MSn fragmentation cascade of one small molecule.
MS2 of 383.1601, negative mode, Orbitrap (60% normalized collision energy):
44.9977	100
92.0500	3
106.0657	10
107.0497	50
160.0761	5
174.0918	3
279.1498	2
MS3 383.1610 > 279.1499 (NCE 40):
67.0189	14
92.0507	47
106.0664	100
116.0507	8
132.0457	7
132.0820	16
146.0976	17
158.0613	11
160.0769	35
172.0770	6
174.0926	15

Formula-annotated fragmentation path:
C21H23N2O5- -(C3H4O4)-> C18H19N2O-
ADDUCT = [M+HCOO]-
FORMULA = C20H22N2O3
SMILES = C1(=O)CC(CNC(=O)COc2ccccc2C)CN1c1ccccc1
